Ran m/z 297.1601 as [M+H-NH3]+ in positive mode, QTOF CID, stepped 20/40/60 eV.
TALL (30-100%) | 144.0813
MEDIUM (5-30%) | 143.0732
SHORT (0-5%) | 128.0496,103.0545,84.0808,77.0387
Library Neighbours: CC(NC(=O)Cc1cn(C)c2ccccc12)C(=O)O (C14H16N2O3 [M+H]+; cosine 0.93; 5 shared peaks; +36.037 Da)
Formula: C18H23N3O2
Smiles: Cn1cc(CCC(=O)N2CCCCC2C(N)=O)c2ccccc21
